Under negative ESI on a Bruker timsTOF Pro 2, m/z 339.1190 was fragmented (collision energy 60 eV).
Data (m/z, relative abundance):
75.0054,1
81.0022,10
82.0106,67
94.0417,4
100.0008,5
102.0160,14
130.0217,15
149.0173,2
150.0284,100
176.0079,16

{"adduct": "[M-H]-", "neutral_mass": "340.1259", "precursor_ion": "C14H14F3N6O-", "formula": "C14H15F3N6O", "rdbe": "9", "smiles": "O=C(Nc1cc(C(F)(F)F)n[nH]1)C1CCN(c2cnccn2)CC1"}
